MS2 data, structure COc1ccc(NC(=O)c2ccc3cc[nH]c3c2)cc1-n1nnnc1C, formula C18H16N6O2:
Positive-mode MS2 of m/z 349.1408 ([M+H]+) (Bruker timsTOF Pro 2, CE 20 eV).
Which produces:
strong (>30%): 144.045
medium (5-30%): 178.098 290.117
weak (<5%): 116.050 118.066 204.078 303.125 306.125 321.136 349.141
CCS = 193.2
